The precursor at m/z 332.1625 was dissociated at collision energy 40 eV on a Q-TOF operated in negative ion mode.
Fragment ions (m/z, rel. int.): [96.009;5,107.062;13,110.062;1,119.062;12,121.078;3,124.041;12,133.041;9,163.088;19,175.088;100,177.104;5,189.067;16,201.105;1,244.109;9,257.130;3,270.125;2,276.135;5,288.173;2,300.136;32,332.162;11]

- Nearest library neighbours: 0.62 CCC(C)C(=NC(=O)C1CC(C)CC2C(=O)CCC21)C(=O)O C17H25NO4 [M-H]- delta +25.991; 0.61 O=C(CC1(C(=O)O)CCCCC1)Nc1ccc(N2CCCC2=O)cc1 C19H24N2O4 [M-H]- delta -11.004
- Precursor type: [M-H]-
- Candidate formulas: C10H23N9O2S (+0.7 ppm), C17H23N3O4 (+2.8 ppm), C13H27F3NO3P (+5.1 ppm); 32 CHNOPSFCl formulas within 10 ppm
- Provide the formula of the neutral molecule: C17H23N3O4
- In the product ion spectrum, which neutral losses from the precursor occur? CH4O (methanol) to 300.136
- Determine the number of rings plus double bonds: 8
- Top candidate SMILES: CCC(=O)Nc1cccc(NC(=O)C2CCCN(C(=O)OC)C2)c1
